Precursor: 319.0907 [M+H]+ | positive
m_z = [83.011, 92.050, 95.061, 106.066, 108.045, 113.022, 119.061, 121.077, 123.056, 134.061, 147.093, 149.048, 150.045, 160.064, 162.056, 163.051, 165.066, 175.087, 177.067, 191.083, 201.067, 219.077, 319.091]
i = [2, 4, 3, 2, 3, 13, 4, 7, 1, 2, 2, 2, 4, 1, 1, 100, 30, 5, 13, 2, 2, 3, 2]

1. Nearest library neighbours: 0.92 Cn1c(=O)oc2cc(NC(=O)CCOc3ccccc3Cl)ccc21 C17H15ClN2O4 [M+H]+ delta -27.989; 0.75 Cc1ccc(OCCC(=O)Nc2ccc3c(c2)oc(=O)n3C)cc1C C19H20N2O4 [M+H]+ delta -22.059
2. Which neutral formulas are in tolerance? C14H9F3N6 (-2.1 ppm), C13H13F3N2O4 (+2.1 ppm), C11H18F4N2S2 (-4.2 ppm); 74 CHNOPSFCl formulas within 10 ppm
3. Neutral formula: C13H13F3N2O4
4. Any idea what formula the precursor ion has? C13H14F3N2O4+
5. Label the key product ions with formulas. 163.051 C8H7N2O2+; 113.022 C3H4F3O+
6. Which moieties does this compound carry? amide; benzene ring; trifluoromethyl
7. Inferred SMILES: Cn1c(=O)oc2cc(NC(=O)CCOCC(F)(F)F)ccc21
8. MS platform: Bruker timsTOF Pro 2
9. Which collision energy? 40 eV
10. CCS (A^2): 170.9
